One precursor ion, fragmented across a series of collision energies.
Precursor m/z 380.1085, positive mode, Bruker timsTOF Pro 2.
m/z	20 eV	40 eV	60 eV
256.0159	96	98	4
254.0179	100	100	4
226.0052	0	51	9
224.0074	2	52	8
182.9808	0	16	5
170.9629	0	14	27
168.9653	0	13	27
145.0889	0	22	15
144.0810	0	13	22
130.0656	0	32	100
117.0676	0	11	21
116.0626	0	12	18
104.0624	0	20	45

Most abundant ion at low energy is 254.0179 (C11H13BrNO+); at high energy it is 130.0656 (C9H8N+).
Which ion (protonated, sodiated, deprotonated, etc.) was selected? [M+H]+
What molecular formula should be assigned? C16H22BrN5O
What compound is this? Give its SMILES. CCCCn1nnnc1CN1CCOC(c2ccc(Br)cc2)C1
